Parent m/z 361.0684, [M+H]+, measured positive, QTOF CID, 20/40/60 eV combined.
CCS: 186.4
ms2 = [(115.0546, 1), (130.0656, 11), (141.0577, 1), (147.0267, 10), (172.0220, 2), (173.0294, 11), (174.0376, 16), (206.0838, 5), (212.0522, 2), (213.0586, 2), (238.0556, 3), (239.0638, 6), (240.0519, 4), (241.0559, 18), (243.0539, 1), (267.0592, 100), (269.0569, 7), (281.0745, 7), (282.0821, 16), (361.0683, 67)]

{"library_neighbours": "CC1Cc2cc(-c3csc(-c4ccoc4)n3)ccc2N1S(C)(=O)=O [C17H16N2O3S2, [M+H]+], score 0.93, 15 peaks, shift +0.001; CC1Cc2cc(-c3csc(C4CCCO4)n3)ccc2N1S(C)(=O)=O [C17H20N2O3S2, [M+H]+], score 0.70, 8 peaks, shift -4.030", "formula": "C17H16N2O3S2", "fragments": "267.0592 C15H11N2OS+; 241.0559 C14H11NOS+; 174.0376 C10H8NS+", "groups": "aniline nitrogen; sulfonamide; benzene ring; furan; thiazole", "smiles": "CC1Cc2cc(-c3csc(-c4ccco4)n3)ccc2N1S(C)(=O)=O"}
